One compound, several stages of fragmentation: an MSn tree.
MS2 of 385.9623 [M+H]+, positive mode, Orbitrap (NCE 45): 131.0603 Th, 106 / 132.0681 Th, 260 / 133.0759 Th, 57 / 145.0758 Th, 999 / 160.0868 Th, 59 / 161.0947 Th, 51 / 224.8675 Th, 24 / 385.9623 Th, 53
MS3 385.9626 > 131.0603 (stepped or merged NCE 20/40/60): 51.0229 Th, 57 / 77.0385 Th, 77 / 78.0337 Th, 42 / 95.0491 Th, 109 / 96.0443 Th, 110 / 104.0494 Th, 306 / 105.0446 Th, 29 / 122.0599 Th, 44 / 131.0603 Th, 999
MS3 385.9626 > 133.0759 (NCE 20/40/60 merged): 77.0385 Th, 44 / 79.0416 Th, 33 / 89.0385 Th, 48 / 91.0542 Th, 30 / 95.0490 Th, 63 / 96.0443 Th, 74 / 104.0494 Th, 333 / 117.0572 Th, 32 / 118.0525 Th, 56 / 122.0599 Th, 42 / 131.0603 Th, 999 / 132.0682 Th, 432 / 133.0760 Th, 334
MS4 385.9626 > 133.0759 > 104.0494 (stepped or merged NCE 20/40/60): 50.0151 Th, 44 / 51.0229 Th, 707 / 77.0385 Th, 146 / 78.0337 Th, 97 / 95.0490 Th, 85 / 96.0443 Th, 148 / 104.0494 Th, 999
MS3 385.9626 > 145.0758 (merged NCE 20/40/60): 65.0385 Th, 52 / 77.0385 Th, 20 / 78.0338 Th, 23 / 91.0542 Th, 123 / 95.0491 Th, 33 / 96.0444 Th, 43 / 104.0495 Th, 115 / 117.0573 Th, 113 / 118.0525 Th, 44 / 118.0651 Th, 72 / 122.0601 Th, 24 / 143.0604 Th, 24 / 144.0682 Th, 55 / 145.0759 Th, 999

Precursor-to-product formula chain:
C13H13BrN3O2S2+ -(C5H6BrNO2S2)-> C8H7N2+
C13H13BrN3O2S2+ -(C5H4BrNO2S2)-> C8H9N2+ -(CH3N)-> C7H6N+
C13H13BrN3O2S2+ -(C4H4BrNO2S2)-> C9H9N2+
Question: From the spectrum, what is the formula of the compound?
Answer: C13H12BrN3O2S2
Question: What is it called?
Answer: 5-BROMO-N-(2-{1H-PYRROLO[2,3-B]PYRIDIN-3-YL}ETHYL)THIOPHENE-2-SULFONAMIDE
Question: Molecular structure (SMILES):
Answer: O=S(=O)(NCCc1c[nH]c2ncccc12)c1ccc(Br)s1
